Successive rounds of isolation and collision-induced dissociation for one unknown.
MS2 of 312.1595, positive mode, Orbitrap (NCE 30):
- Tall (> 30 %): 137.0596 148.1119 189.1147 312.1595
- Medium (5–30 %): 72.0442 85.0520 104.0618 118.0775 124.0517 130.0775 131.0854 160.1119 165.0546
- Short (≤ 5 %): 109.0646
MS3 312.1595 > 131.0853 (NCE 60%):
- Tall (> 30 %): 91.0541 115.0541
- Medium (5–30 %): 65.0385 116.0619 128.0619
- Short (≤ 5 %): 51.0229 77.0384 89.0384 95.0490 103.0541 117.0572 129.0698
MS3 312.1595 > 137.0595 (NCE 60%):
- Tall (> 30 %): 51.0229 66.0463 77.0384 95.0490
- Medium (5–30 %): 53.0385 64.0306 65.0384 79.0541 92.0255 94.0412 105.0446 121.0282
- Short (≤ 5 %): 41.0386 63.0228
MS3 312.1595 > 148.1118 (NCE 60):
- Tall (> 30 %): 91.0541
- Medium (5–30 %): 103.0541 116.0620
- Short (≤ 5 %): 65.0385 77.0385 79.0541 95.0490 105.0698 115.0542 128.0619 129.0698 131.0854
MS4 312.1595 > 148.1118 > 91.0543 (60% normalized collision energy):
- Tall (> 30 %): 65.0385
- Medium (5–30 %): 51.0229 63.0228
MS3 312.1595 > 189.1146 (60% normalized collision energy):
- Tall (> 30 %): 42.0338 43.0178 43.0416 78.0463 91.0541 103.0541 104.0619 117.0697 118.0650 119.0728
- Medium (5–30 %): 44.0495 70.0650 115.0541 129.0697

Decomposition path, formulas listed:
C19H22NO3+ -(C9H11NO3)-> C10H11+
C19H22NO3+ -(C11H13NO)-> C8H9O2+
C19H22NO3+ -(C9H8O3)-> C10H14N+ -(C3H7N)-> C7H7+
C19H22NO3+ -(C7H7O2)-> C12H15NO+
adduct	[M+H]+
formula	C19H21NO3
smiles	COc1ccc(OCC(=O)N2CCC(c3ccccc3)C2)cc1
